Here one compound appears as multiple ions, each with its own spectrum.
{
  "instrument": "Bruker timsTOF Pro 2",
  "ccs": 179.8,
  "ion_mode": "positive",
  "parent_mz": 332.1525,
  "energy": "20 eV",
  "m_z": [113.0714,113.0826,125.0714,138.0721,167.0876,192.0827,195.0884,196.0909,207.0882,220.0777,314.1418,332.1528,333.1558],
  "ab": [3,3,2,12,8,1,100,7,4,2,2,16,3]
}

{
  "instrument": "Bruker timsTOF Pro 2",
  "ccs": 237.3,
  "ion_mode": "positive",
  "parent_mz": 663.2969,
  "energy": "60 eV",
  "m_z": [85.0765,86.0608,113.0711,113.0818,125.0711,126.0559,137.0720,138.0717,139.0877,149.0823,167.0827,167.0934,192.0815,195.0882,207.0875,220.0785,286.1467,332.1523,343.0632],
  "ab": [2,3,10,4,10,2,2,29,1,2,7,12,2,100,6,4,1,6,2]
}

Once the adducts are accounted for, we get 331.1452 from 332.1525 as [M+H]+; 331.1448 from 663.2969 as [2M+H]+.
Question: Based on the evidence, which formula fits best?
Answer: C16H18FN5O2
Question: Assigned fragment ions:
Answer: from the [M+H]+ precursor, 207.0882 C9H11N4O2+; 195.0884 C8H11N4O2+; 138.0721 C8H9FN+
Question: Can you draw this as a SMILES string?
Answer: Cc1cc(N2CC(C(=O)Nc3nnn(C)c3C)CC2=O)ccc1F
Question: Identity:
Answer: N-(1,5-dimethyl-1H-1,2,3-triazol-4-yl)-1-(4-fluoro-3-methylphenyl)-5-oxopyrrolidine-3-carboxamide
